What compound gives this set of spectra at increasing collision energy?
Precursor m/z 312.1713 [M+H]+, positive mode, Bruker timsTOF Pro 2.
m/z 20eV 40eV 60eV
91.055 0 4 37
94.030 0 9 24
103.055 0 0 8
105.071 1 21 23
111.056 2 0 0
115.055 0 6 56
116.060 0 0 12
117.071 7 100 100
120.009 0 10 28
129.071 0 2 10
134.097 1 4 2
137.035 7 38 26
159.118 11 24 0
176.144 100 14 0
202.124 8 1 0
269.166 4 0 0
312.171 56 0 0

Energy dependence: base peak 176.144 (C12H18N+) at low CE -> 117.071 (C9H9+) at high CE.
Q: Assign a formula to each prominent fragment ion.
176.144 C12H18N+, 159.118 C12H15+, 137.035 C6H5N2O2+, 120.009 C6H2NO2+, 117.071 C9H9+, 115.055 C9H7+, 105.071 C8H9+, 94.030 C5H4NO+
Give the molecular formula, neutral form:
C18H21N3O2
Exam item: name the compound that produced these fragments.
5-(1-propyl-1,2,3,4-tetrahydroisoquinoline-2-carbonyl)-1H-pyrrole-3-carboxamide
Resolved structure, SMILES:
CCCC1c2ccccc2CCN1C(=O)c1cc(C(N)=O)c[nH]1
